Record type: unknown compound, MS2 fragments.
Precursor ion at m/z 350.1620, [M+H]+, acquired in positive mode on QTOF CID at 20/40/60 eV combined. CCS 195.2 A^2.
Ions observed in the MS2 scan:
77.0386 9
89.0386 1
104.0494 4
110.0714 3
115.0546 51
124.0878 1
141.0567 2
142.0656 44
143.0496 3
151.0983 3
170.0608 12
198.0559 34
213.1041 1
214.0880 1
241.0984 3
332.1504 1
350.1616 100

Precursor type [M+H]+; M(neutral) = 350.1620 - 1.0073 = 349.1547 Da.
Accurate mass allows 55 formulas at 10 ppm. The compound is C19H19N5O2 (+2.4 ppm, 13 rings plus double bonds).
Here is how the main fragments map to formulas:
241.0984 C14H13N2O2+, loss of C5H7N3
198.0559 C12H8NO2+, loss of C7H12N4
170.0608 C11H8NO+, loss of C8H12N4O
142.0656 C10H8N+, loss of C9H12N4O2
110.0714 C5H8N3+, loss of C14H12N2O2
77.0386 C6H5+, loss of C13H15N5O2; phenyl
Bond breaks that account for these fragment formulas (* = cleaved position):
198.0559 *C(=O)c1ccnc(Oc2ccccc2)c1
170.0608 *c1ccnc(Oc2ccccc2)c1
77.0386 *c1ccccc1
Best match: CCc1nnc2n1CCN(C(=O)c1ccnc(Oc3ccccc3)c1)C2 [C19H19N5O2]
